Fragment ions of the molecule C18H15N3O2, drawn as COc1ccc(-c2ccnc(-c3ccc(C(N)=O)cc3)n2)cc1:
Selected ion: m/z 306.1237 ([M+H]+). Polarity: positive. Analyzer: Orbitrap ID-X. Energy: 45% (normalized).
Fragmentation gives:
- tall (> 30 %): 133.0646	263.1176 [C17H15N2O+]	306.1241 [C18H16N3O2+]
- medium (5–30 %): 165.0546	220.0996 [C15H12N2+]	248.0945 [C16H12N2O+]	261.1023 [C17H13N2O+]	289.0976 [C18H13N2O2+]	291.1006 [C17H13N3O2+]
- short (≤ 5 %): 44.0130 [CH2NO+]	160.0755
